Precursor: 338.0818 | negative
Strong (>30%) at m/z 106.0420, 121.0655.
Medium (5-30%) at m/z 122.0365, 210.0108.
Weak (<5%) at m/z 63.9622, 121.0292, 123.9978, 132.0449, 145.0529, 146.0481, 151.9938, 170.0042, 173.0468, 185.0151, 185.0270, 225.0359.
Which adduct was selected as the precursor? [M-H]-
Formulas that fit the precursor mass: C14H17N3O5S (+0.5 ppm), C16H18ClNO5 (+5.1 ppm), C10H10F5N7O (+7.0 ppm), C12H20ClFN3O3P (-7.1 ppm); 86 CHNOPSFCl formulas within 10 ppm
Molecular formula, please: C14H17N3O5S
Structure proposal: c1cc(OC)cc(C)c1S(=O)(=O)Nc1cc(C(=O)OCC)n[nH]1
Which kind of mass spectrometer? Bruker timsTOF Pro 2
Collision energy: 60 eV
CCS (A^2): 181.3
